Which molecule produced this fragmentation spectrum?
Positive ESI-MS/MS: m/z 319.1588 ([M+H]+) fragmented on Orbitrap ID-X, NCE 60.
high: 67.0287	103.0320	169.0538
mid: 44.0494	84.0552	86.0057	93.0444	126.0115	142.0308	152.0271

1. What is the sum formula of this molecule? C16H22N4OS
2. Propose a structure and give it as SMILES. Cc1ccc(C(C)C)c(OCCSc2nc(N)cc(N)n2)c1
